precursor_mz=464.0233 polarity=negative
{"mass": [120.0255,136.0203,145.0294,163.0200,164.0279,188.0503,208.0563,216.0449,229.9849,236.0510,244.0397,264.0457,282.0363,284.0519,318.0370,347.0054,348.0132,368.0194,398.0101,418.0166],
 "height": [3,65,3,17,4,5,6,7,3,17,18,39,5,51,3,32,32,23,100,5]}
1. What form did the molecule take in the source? [M+HCOO]-
2. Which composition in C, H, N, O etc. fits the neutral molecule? C17H10F5NO4S
3. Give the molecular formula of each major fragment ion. 418.0166 C17H9F5NO4S-; 284.0519 C16H8F2NO2-; 282.0363 C16H6F2NO2-; 208.0563 C14H7FN-; 164.0279 C9H5FO2-; 163.0200 C9H4FO2-; 136.0203 C7H3FNO-
4. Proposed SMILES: N#Cc1cc(F)cc(Oc2ccc(S(=O)(=O)C(F)F)c3c2CC(F)(F)C3O)c1
5. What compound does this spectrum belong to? (Rac)-PT2399
6. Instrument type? Orbitrap ID-X, MSn scans merged into one pseudo-MS2
7. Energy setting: NCE 15/20/40/60 merged
